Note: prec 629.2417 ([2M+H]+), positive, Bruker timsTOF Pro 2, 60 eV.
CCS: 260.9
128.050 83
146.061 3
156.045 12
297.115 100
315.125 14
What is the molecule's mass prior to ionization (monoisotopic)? 314.1168. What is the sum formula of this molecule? C19H14N4O. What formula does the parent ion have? C38H29N8O2+. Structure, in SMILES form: n1ccc(-c2cccc(NC(=O)c3ccc4ccccc4n3)c2)[nH]1.
